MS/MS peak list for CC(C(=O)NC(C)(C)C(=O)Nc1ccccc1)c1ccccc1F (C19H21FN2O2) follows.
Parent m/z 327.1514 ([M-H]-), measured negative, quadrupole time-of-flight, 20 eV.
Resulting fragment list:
+++ > 30 %: 177.103; 307.146; 327.152 | ++ 5–30 %: 92.051; 145.053; 146.062; 203.083 | + ≤ 5 %: 123.062; 160.077; 170.098; 234.094
